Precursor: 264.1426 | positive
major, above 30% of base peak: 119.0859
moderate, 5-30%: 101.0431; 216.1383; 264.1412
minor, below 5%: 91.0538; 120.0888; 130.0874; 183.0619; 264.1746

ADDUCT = [M+H-H2O]+
CANDIDATE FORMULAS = C15H23NO2S (+3.3 ppm), C11H23NO7 (-5.6 ppm), C8H20FN7OS (+8.8 ppm); 13 CHNOPSFCl formulas within 10 ppm
FORMULA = C15H23NO2S
FRAGMENTS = 216.1383 C14H18NO+, 119.0859 C9H11+, 101.0431 C5H9S+
SMILES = CSCC(C)(O)CNC(=O)C(C)(C)c1ccccc1
INSTRUMENT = Bruker timsTOF Pro 2
COLLISION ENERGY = 20 eV
CCS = 165.7
